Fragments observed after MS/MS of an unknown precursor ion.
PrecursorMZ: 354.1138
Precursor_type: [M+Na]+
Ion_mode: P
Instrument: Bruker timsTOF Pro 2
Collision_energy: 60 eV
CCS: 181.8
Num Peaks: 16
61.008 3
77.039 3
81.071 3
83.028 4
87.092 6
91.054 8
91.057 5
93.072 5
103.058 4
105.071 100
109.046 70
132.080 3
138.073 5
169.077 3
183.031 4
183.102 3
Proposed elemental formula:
C18H21NO3S
Structure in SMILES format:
S(=O)(=O)(CCNC(=O)Cc1ccccc1C)Cc1ccccc1
